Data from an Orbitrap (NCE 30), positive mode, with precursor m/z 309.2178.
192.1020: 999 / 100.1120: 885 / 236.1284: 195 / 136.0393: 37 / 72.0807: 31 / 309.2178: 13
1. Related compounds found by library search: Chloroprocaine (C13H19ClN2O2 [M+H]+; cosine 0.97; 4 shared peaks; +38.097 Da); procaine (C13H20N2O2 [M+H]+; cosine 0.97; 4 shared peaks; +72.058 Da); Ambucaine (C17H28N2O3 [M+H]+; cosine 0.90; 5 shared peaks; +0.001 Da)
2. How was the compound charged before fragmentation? [M+H]+
3. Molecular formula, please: C17H28N2O3
4. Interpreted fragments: 236.1284 C13H18NO3+, 192.1020 C11H14NO2+, 136.0393 C7H6NO2+, 100.1120 C6H14N+, 72.0807 C4H10N+
5. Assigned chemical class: Benzene and substituted derivatives / Benzoic acids and derivatives
6. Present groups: ester, tertiary amine, aniline nitrogen, benzene ring
7. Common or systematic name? Oxybuprocaine
8. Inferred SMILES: CCCCOc1cc(C(=O)OCCN(CC)CC)ccc1N
